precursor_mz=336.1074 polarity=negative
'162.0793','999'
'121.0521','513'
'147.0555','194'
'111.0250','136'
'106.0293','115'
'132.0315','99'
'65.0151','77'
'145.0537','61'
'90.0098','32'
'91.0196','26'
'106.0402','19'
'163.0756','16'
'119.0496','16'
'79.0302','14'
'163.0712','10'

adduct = [M-H]-
candidate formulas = C17H20FNO3S (-0.3 ppm), C15H14F3N5O (-1.1 ppm), C16H19NO7 (-4.4 ppm), C14H22Cl2FN3O (+6.8 ppm), C20H16FNO3 (+9.7 ppm); 58 CHNOPSFCl formulas within 10 ppm
formula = C15H14F3N5O
fragments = 111.0250 C6H4FO-
smiles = Cc1nc(NCc2c(F)cccc2OC(F)F)c2cnn(C)c2n1
instrument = Bruker timsTOF Pro 2
collision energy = 60 eV
ccs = 174.1
